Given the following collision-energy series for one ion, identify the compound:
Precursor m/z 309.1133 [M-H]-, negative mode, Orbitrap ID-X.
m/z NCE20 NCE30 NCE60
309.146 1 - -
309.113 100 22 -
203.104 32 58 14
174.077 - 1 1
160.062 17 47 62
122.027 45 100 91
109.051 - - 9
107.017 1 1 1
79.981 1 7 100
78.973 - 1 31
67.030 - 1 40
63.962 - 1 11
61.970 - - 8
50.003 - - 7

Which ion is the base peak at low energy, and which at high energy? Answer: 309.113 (C12H17N6O2S-) and 79.981 (H2NO2S-), respectively.
Annotated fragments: 203.104 C9H11N6-; 160.062 C7H6N5-; 122.027 C3H8NO2S-; 79.981 H2NO2S-; 78.973 HNO2S-; 67.030 C3H3N2-; 63.962 O2S-
Determine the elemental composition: C12H18N6O2S
Which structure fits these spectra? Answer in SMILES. CCCS(=O)(=O)NCCNc1ccc(-n2cccn2)nn1
